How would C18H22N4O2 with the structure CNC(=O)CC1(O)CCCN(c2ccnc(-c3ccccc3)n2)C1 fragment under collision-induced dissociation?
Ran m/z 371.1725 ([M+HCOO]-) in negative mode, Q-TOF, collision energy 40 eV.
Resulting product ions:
intense (>30%): 252.1139 [C15H14N3O-] | moderate (5-30%): 96.0469 [C5H6NO-], 155.0617 [C10H7N2-], 169.0779 [C11H9N2-], 170.0736 [C10H8N3-], 253.1131
Ion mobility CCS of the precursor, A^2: 192.6
